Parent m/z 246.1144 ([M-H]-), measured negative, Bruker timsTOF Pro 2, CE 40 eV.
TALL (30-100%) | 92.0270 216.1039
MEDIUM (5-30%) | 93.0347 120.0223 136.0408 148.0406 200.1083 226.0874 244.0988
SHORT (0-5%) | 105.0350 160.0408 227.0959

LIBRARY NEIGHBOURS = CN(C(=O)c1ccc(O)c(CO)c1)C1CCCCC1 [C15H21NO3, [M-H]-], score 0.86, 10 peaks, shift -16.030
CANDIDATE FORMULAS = C14H17NO3 (+3.4 ppm), C12H19F2NS (+4.2 ppm), C9H18ClN5O (+6.8 ppm), C7H14FN7O2 (+9.6 ppm); 9 CHNOPSFCl formulas within 10 ppm
FORMULA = C14H17NO3
FRAGMENTS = 216.1039 C13H14NO2-, 200.1083 C13H14NO-, 160.0408 C9H6NO2-, 148.0406 C8H6NO2-, 136.0408 C7H6NO2-, 120.0223 C7H4O2-, 93.0347 C6H5O-, 92.0270 C6H4O-
NEUTRAL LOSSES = CH2O (formaldehyde) to 216.1039
SMILES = C=C1CCN(C(=O)c2ccc(O)c(CO)c2)CC1
